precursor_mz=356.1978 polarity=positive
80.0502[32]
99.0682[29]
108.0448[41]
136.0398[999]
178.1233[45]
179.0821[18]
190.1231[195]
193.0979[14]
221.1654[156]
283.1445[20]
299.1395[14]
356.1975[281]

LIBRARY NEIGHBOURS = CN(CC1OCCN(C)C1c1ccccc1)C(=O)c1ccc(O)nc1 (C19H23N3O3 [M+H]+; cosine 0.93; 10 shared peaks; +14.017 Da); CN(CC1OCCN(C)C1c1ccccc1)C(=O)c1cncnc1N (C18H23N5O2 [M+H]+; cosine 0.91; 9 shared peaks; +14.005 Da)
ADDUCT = [M+H]+
NEUTRAL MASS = 355.1896
FORMULA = C20H25N3O3
SMILES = O=c1cc(C)c(C(=O)N(C)CC2OCCN(C)C2c2ccccc2)c[nH]1
NAME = N,4-dimethyl-N-{[(2S,3S)-4-methyl-3-phenylmorpholin-2-yl]methyl}-6-oxo-1,6-dihydropyridine-3-carboxamide
INSTRUMENT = Bruker timsTOF Pro 2
COLLISION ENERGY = stepped 20/40/60 eV
CCS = 189.2
